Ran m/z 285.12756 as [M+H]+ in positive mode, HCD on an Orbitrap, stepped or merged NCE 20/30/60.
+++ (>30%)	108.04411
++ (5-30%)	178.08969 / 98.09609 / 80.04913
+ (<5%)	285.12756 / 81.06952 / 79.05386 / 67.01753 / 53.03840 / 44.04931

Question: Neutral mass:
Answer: 284.1195
Question: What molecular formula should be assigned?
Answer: C13H20N2O3S
Question: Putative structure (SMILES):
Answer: Cc1[nH]ccc1C(=O)N1CCCC(S(C)(=O)=O)CC1
